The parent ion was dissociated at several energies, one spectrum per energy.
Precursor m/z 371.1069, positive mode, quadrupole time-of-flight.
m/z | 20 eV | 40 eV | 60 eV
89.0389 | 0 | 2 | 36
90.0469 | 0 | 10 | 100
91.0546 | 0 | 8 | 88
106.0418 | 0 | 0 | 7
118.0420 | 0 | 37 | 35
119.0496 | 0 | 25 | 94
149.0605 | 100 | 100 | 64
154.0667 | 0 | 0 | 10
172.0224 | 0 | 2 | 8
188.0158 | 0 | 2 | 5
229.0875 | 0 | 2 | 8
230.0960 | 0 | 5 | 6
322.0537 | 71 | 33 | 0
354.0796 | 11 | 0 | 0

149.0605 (C9H9O2+) rules the low-energy spectrum, and 90.0469 (C7H6+) rules the high-energy one.
Which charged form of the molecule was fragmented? [M+NH4]+
Can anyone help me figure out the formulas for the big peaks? 354.0796 C19H16NO4S+, 322.0537 C18H12NO3S+, 149.0605 C9H9O2+, 119.0496 C8H7O+, 118.0420 C8H6O+, 91.0546 C7H7+, 90.0469 C7H6+, 89.0389 C7H5+
What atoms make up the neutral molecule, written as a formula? C19H15NO4S
Structural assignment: COC(=O)c1cccc(CN2c3cccc4cccc(c34)S2(=O)=O)c1
